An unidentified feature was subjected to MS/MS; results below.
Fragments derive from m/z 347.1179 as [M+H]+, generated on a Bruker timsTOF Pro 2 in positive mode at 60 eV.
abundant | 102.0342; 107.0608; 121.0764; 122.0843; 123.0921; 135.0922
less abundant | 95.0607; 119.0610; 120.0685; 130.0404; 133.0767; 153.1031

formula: C16H18N4O3S
smiles: c1cnc(C2OCCC2CNS(=O)(=O)c2cccc(C#N)c2)n1C
name: 3-cyano-N-{[(2R,3S)-2-(1-methyl-1H-imidazol-2-yl)oxolan-3-yl]methyl}benzene-1-sulfonamide
